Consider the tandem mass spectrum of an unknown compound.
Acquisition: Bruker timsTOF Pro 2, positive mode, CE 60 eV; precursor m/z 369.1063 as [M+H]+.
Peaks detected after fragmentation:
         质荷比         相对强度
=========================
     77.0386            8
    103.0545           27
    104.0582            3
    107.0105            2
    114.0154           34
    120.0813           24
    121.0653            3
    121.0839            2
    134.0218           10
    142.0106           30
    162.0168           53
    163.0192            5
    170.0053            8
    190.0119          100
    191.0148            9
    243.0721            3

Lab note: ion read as [M+H]+, so M = 369.1063 - 1.0073 = 368.0990 Da.
Formula: C17H15F3N2O4, +1.7 ppm, RDBE 10 (one of 139 candidates at 10 ppm).
How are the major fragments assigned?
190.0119 C7H3F3NO2+, loss of C10H13NO2
170.0053 C7H2F2NO2+, loss of C10H14FNO2
162.0168 C6H3F3NO+, loss of C11H13NO3
134.0218 C5H3F3N+, loss of C12H13NO4
120.0813 C8H10N+, loss of C9H6F3NO4; phenylalanine immonium
114.0154 C5H2F2N+, loss of C12H14FNO4
103.0545 C8H7+, loss of C9H9F3N2O4
77.0386 C6H5+, loss of C11H11F3N2O4; phenyl
Substructures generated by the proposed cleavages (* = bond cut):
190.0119 *C(=O)c1ccc(C(F)(F)F)[nH]c1=O
162.0168 *c1ccc(C(F)(F)F)[nH]c1=O
120.0813 *NC(*)Cc1ccccc1
103.0545 *C(*)Cc1ccccc1
Final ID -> COC(=O)C(Cc1ccccc1)NC(=O)c1ccc(C(F)(F)F)[nH]c1=O | C17H15F3N2O4
